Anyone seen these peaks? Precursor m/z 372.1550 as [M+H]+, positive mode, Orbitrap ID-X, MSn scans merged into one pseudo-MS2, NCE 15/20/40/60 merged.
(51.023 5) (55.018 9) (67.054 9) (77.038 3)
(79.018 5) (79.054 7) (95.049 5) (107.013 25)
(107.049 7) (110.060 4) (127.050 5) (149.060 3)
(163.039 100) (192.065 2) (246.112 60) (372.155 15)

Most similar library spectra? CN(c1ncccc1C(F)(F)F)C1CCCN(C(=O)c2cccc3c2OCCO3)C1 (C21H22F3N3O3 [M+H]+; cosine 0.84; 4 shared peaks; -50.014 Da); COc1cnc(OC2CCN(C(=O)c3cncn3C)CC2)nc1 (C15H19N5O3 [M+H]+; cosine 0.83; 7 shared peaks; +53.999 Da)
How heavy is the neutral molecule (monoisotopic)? 371.1481
Give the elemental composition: C19H21N3O5
Peak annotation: 246.112 C14H16NO3+; 163.039 C9H7O3+; 107.013 C6H3O2+; 67.054 C5H7+; 55.018 C3H3O+
Translate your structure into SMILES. c1ccc2c(c1C(=O)N1CCC(Oc3ncc(OC)cn3)CC1)OCCO2
Known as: 2-{[1-(2,3-dihydro-1,4-benzodioxine-5-carbonyl)piperidin-4-yl]oxy}-5-methoxypyrimidine
